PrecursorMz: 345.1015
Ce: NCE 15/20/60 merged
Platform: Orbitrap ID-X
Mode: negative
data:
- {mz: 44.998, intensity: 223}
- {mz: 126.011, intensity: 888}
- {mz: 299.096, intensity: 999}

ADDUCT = [M+HCOO]-
NEUTRAL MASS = 300.1029
FORMULA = C17H17ClN2O
FRAGMENTS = 299.096 C17H16ClN2O-, 126.011 C6H5ClN-
SMILES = O=C(Nc1ccc(Cl)cc1)NC1CCCc2ccccc21
